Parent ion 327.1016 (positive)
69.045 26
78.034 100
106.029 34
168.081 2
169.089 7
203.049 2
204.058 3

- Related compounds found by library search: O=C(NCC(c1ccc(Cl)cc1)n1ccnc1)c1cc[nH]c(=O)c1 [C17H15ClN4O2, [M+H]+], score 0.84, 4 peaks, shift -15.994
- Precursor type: [M+H]+
- Which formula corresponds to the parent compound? C17H15ClN4O
- Structural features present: amide, benzene ring, pyridine, imidazole, aryl chloride
- Inferred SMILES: O=C(NCC(c1ccc(Cl)cc1)n1ccnc1)c1ccncc1
- What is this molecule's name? N-[2-(4-chlorophenyl)-2-(1H-imidazol-1-yl)ethyl]pyridine-4-carboxamide
- Instrument: Bruker timsTOF Pro 2
- CE: 60 eV
- Collision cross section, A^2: 182.2
